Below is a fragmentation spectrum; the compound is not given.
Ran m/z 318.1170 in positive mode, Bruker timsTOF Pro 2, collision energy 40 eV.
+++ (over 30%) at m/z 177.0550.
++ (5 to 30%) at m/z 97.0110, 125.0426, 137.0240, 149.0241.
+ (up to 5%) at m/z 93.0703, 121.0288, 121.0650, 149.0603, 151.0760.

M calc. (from [M+H]+): 318.1170 - 1.0073 = 317.1097 Da
A 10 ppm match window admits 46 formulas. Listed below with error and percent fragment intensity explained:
C12H14F3N5O2 -0.7 ppm, 100%
C10H19N7OS2 +1.5 ppm, 100%
C17H19NO3S +3.7 ppm, 100%
Coverage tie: C17H19NO3S and C12H14F3N5O2. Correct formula C17H19NO3S, mass error +3.7 ppm, RDBE 9.
Reading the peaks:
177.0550 C10H9O3+, loss of C7H11NS
151.0760 C9H11O2+, loss of C8H9NOS
149.0241 C8H5O3+, loss of C9H15NS
137.0240 C7H5O3+, loss of C10H15NS
125.0426 C7H9S+, loss of C10H11NO3
121.0288 C7H5O2+, loss of C10H15NOS
97.0110 C5H5S+, loss of C12H15NO3
Everything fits N-[1-(thiophen-3-yl)propan-2-yl]-3,4-dihydro-2H-1,5-benzodioxepine-7-carboxamide, C17H19NO3S, SMILES CC(Cc1ccsc1)NC(=O)c1ccc2c(c1)OCCCO2.
